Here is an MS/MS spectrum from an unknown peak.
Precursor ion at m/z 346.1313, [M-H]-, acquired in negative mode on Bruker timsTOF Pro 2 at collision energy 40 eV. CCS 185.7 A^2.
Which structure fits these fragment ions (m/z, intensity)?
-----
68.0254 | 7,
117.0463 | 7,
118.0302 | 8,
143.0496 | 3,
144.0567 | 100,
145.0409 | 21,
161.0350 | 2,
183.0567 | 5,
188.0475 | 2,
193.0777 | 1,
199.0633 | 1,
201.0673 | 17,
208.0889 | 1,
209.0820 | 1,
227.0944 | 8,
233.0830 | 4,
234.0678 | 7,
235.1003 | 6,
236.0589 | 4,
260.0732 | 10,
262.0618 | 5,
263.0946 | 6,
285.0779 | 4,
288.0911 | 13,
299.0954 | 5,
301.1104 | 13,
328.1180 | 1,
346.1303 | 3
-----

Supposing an [M-H]- ion, M works out to 346.1313 + 1.0073 = 347.1386 Da.
Tolerance 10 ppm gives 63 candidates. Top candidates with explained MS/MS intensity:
C11H19ClFN9O +0.2 ppm, 94%
C10H19FN9O2P +0.7 ppm, 98%
C19H17N5O2 +1.0 ppm, 100%
C14H18ClN9 +3.5 ppm, 91%
C17H22N3O3P -3.7 ppm, 90%
Tie-break: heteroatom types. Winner C19H17N5O2 (+1.0 ppm, RDBE 14); runner-up C10H19FN9O2P needs more element kinds.
Here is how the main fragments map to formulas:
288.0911 C16H10N5O-, loss of C3H6O
260.0732 C17H10NO2-, loss of C2H6N4
201.0673 C11H9N2O2-, loss of C8H7N3
145.0409 C8H5N2O-, loss of C11H11N3O
144.0567 C8H6N3-, loss of C11H10N2O2
Substructures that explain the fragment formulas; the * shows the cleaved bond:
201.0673 *C(=O)Nc1ccccc1C(=O)NC1CC1
144.0567 *c1ccc(-n2cncn2)cc1
Candidate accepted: O=C(Nc1ccccc1C(=O)NC1CC1)c1ccc(-n2cncn2)cc1, C19H17N5O2.
